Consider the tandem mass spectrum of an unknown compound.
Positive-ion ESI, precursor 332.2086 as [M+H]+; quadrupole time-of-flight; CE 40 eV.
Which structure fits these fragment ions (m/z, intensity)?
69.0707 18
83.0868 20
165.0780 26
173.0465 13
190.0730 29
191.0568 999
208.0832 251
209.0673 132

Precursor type [M+H]+; M(neutral) = 332.2086 - 1.0073 = 331.2013 Da.
Of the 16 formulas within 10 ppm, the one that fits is C17H25N5O2 (+1.5 ppm, RDBE 8).
Annotated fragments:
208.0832 C8H10N5O2+, loss of C9H16
191.0568 C8H7N4O2+, loss of C9H19N
Candidate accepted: CCC(NC(=O)c1nc2ncc(CCO)cn2n1)C1CCCCC1, C17H25N5O2.
